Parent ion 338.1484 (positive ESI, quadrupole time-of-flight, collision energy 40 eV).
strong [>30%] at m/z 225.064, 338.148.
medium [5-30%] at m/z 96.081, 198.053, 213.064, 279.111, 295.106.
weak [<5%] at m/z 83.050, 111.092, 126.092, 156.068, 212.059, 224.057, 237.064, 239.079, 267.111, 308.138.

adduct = [M+H]+
neutral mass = 337.1402
candidate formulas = C17H18F3N3O (+2.7 ppm), C11H20F5N3O3 (-4.0 ppm), C13H24ClF4NO2 (-6.1 ppm); 50 CHNOPSFCl formulas within 10 ppm
formula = C17H18F3N3O
fragments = 295.106 C15H14F3N2O+, 279.111 C15H14F3N2+, 225.064 C11H8F3N2+, 213.064 C10H8F3N2+, 198.053 C10H7F3N+, 96.081 C6H10N+
smiles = c1cc(C(F)(F)F)cc2nccc(N3CCC(C)(C(=O)NC)C3)c12
name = N,3-dimethyl-1-[7-(trifluoromethyl)quinolin-4-yl]pyrrolidine-3-carboxamide
